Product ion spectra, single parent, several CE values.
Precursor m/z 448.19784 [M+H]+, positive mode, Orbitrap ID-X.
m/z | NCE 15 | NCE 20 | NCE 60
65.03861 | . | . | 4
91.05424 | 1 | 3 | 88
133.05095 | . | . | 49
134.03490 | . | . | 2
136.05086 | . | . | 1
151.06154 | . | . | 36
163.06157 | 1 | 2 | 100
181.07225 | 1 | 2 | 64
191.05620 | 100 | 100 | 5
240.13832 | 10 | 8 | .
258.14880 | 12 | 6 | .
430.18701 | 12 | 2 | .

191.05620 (C8H7N4O2+) dominates at low energy and 163.06157 (C7H7N4O+) at high energy.
1. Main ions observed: 430.18701 C24H24N5O3+; 258.14880 C16H20NO2+; 240.13832 C16H18NO+; 191.05620 C8H7N4O2+; 163.06157 C7H7N4O+; 151.06154 C6H7N4O+; 133.05095 C6H5N4+; 91.05424 C7H7+
2. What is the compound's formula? C24H25N5O4
3. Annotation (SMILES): COc1cccc(C(O)CN(Cc2ccccc2)C(=O)Cn2cnc3c(cnn3C)c2=O)c1
